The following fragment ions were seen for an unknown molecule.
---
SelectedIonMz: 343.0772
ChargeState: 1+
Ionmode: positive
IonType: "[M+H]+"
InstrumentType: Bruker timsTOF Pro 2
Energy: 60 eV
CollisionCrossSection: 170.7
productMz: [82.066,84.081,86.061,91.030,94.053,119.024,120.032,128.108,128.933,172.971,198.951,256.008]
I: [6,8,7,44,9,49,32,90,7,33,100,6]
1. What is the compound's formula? C13H19BrN4O2
2. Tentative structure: c1(NC(=O)NC(C)CN2CCOCC2)ccncc1Br
